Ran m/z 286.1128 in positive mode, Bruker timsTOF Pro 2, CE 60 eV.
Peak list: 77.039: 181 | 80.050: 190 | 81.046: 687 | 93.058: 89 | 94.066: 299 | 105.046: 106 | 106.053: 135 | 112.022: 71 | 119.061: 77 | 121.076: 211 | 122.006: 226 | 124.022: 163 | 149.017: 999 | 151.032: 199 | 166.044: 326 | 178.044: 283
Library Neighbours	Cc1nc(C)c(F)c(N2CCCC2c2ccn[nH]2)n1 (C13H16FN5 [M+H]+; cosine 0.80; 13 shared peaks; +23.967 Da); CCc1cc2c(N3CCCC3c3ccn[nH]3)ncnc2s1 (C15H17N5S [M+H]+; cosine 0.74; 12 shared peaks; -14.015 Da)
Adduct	[M+H]+
Formula	C14H15N5S
Fragments	178.044 C8H8N3S+, 166.044 C7H8N3S+, 149.017 C7H5N2S+, 94.066 C6H8N+, 81.046 C4H5N2+
Smiles	Cc1csc2ncnc(N3CCCC3c3ccn[nH]3)c12
